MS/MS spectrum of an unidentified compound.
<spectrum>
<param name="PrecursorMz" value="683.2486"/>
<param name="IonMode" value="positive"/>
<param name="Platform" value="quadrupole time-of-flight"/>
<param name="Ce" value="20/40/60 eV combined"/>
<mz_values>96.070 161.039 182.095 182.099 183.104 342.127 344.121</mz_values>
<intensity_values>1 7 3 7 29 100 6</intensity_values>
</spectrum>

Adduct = [2M+H]+
Formula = C18H19N3O2S
Smiles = Cc1n[nH]c(C)c1S(=O)(=O)N(C)c1ccc(-c2ccccc2)cc1
